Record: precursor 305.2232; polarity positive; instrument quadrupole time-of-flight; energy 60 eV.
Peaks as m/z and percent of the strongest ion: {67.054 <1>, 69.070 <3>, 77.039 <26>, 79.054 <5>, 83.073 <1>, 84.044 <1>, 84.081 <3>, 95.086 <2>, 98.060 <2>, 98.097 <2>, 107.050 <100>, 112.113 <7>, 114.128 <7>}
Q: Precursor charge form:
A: [M+H]+
Q: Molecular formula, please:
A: C18H28N2O2
Q: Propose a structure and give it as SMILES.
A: Oc1ccc(CCC(C)NC(=O)N2CCCCCCC2)cc1
